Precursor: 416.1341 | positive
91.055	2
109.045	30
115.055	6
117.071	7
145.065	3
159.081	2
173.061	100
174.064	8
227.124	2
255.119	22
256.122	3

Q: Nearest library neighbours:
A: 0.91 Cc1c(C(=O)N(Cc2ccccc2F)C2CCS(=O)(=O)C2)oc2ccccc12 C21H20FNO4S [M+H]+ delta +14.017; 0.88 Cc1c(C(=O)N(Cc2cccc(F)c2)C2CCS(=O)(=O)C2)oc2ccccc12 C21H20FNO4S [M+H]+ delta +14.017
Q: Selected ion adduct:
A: [M+H]+
Q: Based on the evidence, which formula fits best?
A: C22H22FNO4S
Q: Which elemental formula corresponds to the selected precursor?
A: C22H23FNO4S+
Q: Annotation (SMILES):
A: Cc1ccc2oc(C(=O)N(Cc3cccc(F)c3)C3CCS(=O)(=O)C3)c(C)c2c1
Q: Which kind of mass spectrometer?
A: Bruker timsTOF Pro 2
Q: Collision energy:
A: stepped 20/40/60 eV
Q: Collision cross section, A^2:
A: 199.4
